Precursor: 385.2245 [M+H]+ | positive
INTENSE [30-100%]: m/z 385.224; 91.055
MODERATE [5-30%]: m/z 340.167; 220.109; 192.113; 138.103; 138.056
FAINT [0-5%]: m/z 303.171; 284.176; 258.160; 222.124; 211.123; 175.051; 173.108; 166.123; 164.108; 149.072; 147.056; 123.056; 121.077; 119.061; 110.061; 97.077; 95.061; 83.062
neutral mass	384.2161
candidate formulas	C17H36O7S (-2.5 ppm), C12H30FN8O3P (+2.5 ppm), C21H28N4O3 (+2.8 ppm); 56 CHNOPSFCl formulas within 10 ppm
formula	C21H28N4O3
smiles	CCN1C(=O)CC(C(=O)N(CCOC)Cc2ccccc2)C1c1nccn1C
instrument	Bruker timsTOF Pro 2
collision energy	20/40/60 eV combined
ccs	190.8
